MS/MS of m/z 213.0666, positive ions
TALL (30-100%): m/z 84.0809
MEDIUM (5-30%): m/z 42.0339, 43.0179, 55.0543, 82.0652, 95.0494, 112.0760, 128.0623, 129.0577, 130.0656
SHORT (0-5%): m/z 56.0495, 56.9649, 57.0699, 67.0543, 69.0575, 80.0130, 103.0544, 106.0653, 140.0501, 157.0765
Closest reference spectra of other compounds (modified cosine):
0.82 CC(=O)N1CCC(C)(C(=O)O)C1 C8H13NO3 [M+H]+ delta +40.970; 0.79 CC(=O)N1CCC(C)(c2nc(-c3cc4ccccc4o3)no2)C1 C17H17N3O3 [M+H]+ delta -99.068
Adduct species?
[M+H-H2O]+
Which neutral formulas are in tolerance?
C6H16Cl2N4O (-1.0 ppm), C9H11FN2O4 (-1.7 ppm), C12H10N2O3 (+3.2 ppm), C9H17ClF2S (-3.8 ppm), C11H15ClO3 (-4.7 ppm); 9 CHNOPSFCl formulas within 5 ppm
Composition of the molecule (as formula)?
C12H10N2O3
Annotated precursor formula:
C12H9N2O2+
Annotate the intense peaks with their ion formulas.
80.0130 C4H2NO+; 43.0179 C2H3O+
What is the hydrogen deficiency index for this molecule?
9
Does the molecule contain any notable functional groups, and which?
carboxylic acid, benzene ring
Deduced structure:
O=C(O)Cn1nc(-c2ccccc2)ccc1=O
Which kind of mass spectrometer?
Orbitrap ID-X
Which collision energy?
NCE 60%
